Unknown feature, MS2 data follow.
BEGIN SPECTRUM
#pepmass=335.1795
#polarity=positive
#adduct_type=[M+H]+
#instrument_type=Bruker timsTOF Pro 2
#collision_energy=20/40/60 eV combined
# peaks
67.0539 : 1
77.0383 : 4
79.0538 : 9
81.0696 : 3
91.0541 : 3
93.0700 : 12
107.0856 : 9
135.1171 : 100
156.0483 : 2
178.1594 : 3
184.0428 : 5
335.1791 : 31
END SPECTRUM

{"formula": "C18H26N2O2S", "smiles": "Cc1nc(SC(C)C(=O)NC23CC4CC(CC(C4)C2)C3)oc1C"}
